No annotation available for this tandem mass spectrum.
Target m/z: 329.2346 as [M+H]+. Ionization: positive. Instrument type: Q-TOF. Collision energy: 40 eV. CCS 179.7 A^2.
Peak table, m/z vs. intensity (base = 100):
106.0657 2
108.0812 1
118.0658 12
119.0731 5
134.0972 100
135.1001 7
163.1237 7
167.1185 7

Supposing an [M+H]+ ion, M works out to 329.2346 - 1.0073 = 328.2273 Da.
How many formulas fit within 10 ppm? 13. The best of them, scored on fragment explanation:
C16H29FN4O2 -0.4 ppm, 87%
C17H33N2O2P -2.0 ppm, 87%
C19H28N4O +3.1 ppm, 95%
C12H25FN10 +7.8 ppm, 91%
Most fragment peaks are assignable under C19H28N4O, so it is kept (+3.1 ppm, RDBE 8).
Reading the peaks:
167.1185 C9H15N2O+, loss of C10H14N2
163.1237 C10H15N2+, loss of C9H14N2O
134.0972 C9H12N+, loss of C10H17N3O
119.0731 C8H9N+, loss of C11H20N3O
118.0658 C8H8N+, loss of C11H21N3O
Each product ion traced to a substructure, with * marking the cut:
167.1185 *C1CCCOC1c1ccnn1C
163.1237 *CNC(C)c1ncccc1CC
134.0972 *C(C)c1ncccc1CC
Annotation: CCc1cccnc1C(C)NCC1CCCOC1c1ccnn1C, C19H28N4O
